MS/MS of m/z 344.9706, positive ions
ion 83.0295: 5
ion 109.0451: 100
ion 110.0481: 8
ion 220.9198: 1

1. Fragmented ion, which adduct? [M+H]+
2. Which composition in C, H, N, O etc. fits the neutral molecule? C12H10BrFN2O2S
3. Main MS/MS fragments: 109.0451 C7H6F+
4. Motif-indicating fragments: 109.0451 = fluorobenzyl
5. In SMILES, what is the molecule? O=S(=O)(Cc1cccc(F)c1)Nc1ncccc1Br
6. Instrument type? Bruker timsTOF Pro 2
7. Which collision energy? 40 eV
8. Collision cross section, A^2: 155.9
